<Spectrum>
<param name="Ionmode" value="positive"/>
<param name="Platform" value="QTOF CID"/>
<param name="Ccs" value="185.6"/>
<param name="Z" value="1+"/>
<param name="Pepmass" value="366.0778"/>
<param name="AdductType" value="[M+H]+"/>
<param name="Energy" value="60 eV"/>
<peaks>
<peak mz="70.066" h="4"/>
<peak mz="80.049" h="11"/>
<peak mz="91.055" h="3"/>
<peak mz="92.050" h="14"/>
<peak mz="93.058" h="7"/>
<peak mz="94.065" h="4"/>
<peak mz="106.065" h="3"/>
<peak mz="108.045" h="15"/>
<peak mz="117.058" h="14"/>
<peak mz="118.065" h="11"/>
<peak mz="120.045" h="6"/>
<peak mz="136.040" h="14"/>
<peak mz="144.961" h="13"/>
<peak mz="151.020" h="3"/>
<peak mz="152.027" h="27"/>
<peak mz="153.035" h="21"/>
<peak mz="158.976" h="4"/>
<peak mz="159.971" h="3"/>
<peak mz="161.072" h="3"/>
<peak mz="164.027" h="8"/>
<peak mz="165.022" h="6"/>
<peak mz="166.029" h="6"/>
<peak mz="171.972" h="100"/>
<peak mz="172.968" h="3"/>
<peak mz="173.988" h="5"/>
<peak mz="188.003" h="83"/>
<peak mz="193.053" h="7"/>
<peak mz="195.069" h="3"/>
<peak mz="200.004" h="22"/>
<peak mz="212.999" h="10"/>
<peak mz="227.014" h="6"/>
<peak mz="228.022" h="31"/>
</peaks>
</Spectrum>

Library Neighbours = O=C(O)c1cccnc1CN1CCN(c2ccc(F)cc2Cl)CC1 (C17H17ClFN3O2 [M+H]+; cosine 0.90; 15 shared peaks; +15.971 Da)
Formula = C17H17Cl2N3O2
Precursor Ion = C17H18Cl2N3O2+
Fragments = 188.003 C8H8Cl2N+; 171.972 C7H4Cl2N+; 152.027 C8H7ClN+
Smiles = O=C(O)c1cccnc1CN1CCN(c2ccc(Cl)cc2Cl)CC1
Name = 2-{[4-(2,4-dichlorophenyl)piperazin-1-yl]methyl}pyridine-3-carboxylic acid
